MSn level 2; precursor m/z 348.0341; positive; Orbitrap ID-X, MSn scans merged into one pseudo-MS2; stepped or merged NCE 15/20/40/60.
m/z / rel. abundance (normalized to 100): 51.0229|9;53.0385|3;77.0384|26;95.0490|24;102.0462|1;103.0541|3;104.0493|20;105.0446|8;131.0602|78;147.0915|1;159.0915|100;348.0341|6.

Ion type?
[M+H]+
What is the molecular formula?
C15H14BrN3O2
Note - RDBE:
10
Q: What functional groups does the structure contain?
amide, benzene ring, furan, pyrazole, aryl bromide
In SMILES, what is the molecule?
c1ccc2c(c1)c(CNC(=O)c1ccc(Br)o1)nn2CC
Give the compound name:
5-BROMO-N-[(1-ETHYL-1H-INDAZOL-3-YL)METHYL]FURAN-2-CARBOXAMIDE
